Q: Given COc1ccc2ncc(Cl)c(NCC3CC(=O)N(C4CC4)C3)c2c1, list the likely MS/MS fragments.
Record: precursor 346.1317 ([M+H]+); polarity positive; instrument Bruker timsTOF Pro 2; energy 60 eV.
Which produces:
strong (>30%): 166.029 [C11H4NO+] 194.028
medium (5-30%): 151.019 178.030 179.025 207.032 [C10H8ClN2O+] 209.048 [C10H10ClN2O+] 221.048 [C11H10ClN2O+]
Collision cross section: 176.2
